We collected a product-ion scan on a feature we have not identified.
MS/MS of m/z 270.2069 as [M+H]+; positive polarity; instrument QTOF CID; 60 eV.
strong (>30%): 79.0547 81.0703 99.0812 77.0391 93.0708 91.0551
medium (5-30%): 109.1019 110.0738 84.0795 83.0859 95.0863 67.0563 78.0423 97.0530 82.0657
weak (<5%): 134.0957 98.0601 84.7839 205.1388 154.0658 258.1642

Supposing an [M+H]+ ion, M works out to 270.2069 - 1.0073 = 269.1996 Da.
Against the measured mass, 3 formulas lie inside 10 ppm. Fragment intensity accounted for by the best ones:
C15H27NO3 +2.0 ppm, 79%
C13H24FN5 -7.2 ppm, 75%
C8H24FN7O2 +7.7 ppm, 22%
The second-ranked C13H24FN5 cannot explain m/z 99.0812, whereas C15H27NO3 assigns it as C6H11O+.
Most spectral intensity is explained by C15H27NO3; it sits at +2.0 ppm with RDBE 3.
Peak-by-peak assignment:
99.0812 C6H11O+, loss of C9H17NO2
93.0708 C7H9+, loss of C8H19NO3
81.0703 C6H9+, loss of C9H19NO3
79.0547 C6H7+, loss of C9H21NO3
77.0391 C6H5+, loss of C9H23NO3
Substructures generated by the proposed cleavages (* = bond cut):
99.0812 *C1OC(C)CC1C
93.0708 *C(*)C1CCCCC1
81.0703 *C1CCCCC1
Final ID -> C(=O)(NCC(O)C1CCCCC1)C1OC(C)CC1C | C15H27NO3
